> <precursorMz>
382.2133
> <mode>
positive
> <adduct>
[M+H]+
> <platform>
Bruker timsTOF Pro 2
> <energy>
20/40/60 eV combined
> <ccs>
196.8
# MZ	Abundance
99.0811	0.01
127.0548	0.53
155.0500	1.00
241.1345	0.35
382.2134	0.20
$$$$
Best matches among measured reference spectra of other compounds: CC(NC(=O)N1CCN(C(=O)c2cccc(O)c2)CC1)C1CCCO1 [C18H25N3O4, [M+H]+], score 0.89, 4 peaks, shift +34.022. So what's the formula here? C22H27N3O3. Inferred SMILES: CC(NC(=O)N1CCN(C(=O)c2cccc3ccccc23)CC1)C1CCCO1.
